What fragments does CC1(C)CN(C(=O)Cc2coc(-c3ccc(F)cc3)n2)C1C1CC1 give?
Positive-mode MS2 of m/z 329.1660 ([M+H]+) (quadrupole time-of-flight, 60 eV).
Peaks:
dominant [30-100%]: 121.0453. intermediate [5-30%]: 101.0389; 123.0245; 148.0563 [C9H7FN+]; 204.0465 [C11H7FNO2+]. minor [0-5%]: 95.0295 [C6H4F+]; 129.0457.
